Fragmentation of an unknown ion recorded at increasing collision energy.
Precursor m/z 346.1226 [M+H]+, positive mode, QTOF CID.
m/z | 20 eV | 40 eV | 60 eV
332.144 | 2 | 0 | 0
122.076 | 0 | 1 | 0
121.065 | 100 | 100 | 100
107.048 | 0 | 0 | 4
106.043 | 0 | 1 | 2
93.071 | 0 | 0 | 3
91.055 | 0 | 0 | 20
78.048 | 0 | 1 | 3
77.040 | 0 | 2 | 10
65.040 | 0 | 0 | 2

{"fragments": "121.065 C8H9O+; 91.055 C7H7+; 77.040 C6H5+", "formula": "C17H19N3O3S", "smiles": "COc1ccc(CN(C(=O)c2csc(NC(C)=O)n2)C2CC2)cc1"}
